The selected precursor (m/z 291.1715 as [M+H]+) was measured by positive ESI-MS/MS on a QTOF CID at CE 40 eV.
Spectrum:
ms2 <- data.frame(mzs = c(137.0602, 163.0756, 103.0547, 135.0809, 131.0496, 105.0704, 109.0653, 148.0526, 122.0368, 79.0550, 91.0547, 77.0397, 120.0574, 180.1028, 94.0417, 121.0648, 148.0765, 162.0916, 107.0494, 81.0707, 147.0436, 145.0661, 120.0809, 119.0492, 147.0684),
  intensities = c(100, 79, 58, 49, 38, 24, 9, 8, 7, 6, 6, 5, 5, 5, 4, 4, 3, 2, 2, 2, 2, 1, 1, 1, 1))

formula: C16H22N2O3
fragments: 163.0756 C10H11O2+; 137.0602 C8H9O2+; 103.0547 C8H7+
smiles: COc1cccc2c1OCC(NC(=O)NC1CCCC1)C2
